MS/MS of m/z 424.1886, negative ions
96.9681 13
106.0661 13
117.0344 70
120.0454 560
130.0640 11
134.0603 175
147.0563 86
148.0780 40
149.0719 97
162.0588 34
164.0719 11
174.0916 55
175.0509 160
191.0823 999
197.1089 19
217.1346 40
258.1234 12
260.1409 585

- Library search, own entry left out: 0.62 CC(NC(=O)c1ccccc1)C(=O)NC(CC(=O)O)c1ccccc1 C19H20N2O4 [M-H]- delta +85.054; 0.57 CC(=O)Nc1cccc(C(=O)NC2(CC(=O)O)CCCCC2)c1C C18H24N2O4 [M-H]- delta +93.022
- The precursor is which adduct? [M+HCOO]-
- Formula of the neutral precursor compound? C22H25N3O3
- Label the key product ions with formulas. 260.1409 C14H18N3O2-; 191.0823 C10H11N2O2-; 175.0509 C9H7N2O2-; 134.0603 C8H8NO-; 120.0454 C7H6NO-
- Interpret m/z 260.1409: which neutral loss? C9H8O3
- In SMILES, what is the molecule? NC(=O)c1ccc(CNC(=O)C2CCCN(C(=O)Cc3ccccc3)C2)cc1
- MS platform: Bruker timsTOF Pro 2
- Which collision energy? 60 eV
- Collision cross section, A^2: 199.1
